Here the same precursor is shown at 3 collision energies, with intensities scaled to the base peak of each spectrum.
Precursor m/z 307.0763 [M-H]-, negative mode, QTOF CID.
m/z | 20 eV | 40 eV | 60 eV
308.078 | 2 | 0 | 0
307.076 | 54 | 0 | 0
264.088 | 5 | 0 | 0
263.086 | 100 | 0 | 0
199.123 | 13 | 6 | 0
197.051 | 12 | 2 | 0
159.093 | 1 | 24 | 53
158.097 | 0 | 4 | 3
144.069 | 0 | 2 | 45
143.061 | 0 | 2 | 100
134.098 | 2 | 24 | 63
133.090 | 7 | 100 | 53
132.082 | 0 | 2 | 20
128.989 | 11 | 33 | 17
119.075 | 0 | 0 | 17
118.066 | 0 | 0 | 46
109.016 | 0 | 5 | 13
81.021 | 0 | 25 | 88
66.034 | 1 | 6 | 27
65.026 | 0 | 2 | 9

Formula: C14H16N2O4S
Smiles: CC(C)c1cccc(NS(=O)(=O)c2c[nH]c(C(=O)O)c2)c1
